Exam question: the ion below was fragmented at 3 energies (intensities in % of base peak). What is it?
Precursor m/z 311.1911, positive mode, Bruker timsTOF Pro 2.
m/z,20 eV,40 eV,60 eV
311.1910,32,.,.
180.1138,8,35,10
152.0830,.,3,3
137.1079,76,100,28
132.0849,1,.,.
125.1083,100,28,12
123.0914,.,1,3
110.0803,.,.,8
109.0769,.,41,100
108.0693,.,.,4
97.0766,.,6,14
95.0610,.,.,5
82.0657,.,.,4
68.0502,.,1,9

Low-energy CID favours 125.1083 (C7H13N2+), whereas high-energy CID favours 109.0769 (C6H9N2+).
adduct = [M+H]+
fragments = 180.1138 C9H14N3O+, 137.1079 C8H13N2+, 125.1083 C7H13N2+, 109.0769 C6H9N2+, 97.0766 C5H9N2+
formula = C15H26N4OS
smiles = CCn1nc(C)c(CNC(=O)NC2CCC(SC)C2)c1C
